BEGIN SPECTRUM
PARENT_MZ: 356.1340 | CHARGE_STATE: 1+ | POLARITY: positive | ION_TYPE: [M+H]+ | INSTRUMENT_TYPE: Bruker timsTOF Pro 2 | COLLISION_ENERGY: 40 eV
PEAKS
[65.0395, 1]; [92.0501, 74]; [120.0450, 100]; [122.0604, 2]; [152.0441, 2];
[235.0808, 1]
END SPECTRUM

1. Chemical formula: C15H16F3N5O2
2. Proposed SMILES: Cc1ncccc1C(=O)N1CCOCC1c1ncn(CC(F)(F)F)n1
